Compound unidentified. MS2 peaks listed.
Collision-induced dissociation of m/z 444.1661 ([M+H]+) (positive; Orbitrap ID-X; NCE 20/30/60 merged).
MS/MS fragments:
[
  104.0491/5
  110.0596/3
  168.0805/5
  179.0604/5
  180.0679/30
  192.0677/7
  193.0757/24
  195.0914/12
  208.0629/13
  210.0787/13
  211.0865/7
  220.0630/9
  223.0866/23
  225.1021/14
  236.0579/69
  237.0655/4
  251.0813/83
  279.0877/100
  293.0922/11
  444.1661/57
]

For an [M+H]+ ion, the uncharged species has mass 444.1661 - 1.0073 = 443.1588 Da.
5 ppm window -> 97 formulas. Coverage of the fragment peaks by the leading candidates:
C19H22ClN9O2 +0.7 ppm, 100%
C18H22N9O3P +1.1 ppm, 100%
C24H21N5O4 -1.2 ppm, 100%
C15H23FN9O4P -1.4 ppm, 99%
Coverage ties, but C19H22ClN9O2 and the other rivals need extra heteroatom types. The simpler C24H21N5O4 is right (-1.2 ppm; RDBE 17).
Can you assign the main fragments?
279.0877 C15H11N4O2+, loss of C9H11NO2
110.0596 C6H8NO+, loss of C18H14N4O3
104.0491 C7H6N+, loss of C17H16N4O4
Here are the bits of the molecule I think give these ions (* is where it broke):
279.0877 *C(=O)c1nnn(-c2ccccc2OC)c1-c1ccccn1
Final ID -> CCOC(=O)c1cccc(NC(=O)c2nnn(-c3ccccc3OC)c2-c2ccccn2)c1 | C24H21N5O4
